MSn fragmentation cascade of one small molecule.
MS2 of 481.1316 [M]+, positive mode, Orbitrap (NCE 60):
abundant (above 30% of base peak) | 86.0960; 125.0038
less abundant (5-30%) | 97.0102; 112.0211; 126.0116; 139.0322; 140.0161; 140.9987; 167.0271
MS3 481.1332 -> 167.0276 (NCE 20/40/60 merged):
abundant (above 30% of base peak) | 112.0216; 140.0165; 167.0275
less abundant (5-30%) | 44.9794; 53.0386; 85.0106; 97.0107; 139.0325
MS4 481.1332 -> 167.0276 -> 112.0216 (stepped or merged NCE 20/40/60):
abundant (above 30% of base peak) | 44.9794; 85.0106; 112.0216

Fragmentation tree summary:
C19H25N6O5S2+ -(C12H18N4O4S)-> C7H7N2OS+ -(C2HNO)-> C5H6NS+
1. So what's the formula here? C19H25N6O5S2+
2. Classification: Beta lactams
3. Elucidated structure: C1CCC[N+]1(C)CC1=C(C(=O)O)N2C(=O)C(NC(=O)C(=NOC)c3csc(N)n3)C2SC1
4. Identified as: cefepime
